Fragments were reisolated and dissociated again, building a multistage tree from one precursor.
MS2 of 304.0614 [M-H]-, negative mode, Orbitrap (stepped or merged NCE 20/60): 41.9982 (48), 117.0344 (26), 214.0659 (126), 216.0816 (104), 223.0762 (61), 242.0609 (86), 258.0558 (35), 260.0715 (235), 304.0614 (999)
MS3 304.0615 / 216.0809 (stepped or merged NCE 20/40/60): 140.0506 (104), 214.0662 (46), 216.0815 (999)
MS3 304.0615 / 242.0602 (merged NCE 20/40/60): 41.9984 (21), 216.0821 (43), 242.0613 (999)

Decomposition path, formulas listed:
C18H10NO4-, minus C2O4 gives C16H10N-
C18H10NO4-, minus CH2O3 gives C17H8NO-
1. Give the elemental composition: C18H11NO4
2. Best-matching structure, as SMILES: O=C1NC(=O)c2c(O)c(-c3ccccc3)c(O)c3cccc1c23
